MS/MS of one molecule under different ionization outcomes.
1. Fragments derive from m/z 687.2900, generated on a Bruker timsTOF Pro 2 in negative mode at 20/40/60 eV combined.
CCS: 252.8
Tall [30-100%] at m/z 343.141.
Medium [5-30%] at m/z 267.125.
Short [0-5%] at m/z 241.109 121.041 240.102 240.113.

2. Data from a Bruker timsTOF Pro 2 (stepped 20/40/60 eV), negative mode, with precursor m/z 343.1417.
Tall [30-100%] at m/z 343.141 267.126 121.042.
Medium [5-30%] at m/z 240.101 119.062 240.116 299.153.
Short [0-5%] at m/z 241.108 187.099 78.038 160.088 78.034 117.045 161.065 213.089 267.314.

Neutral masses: 344.1486 from 687.2900 as [2M-H]-; 344.1490 from 343.1417 as [M-H]-.
{"formula": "C17H20N4O4", "fragments": "from the [2M-H]- precursor, 343.141 C17H19N4O4-; 267.125 C15H15N4O-; 241.109 C13H13N4O-; 121.041 C6H5N2O-", "smiles": "COCCn1cc2c(n1)C(NC(=O)c1cncc(C(=O)O)c1)CCC2"}
